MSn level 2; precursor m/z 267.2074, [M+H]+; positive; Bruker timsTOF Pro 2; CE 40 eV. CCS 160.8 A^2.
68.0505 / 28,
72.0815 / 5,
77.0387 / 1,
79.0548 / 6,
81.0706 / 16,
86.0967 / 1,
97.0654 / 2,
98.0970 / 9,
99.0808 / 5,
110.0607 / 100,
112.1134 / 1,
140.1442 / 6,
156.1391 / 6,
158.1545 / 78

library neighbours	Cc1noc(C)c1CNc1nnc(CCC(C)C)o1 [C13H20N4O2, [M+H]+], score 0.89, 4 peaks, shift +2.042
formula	C15H26N2O2
fragments	158.1545 C9H20NO+, 156.1391 C9H18NO+, 140.1442 C9H18N+, 110.0607 C6H8NO+, 98.0970 C6H12N+, 81.0706 C6H9+, 79.0548 C6H7+, 68.0505 C4H6N+
smiles	CCCN(Cc1c(C)noc1C)CC1CCCCO1
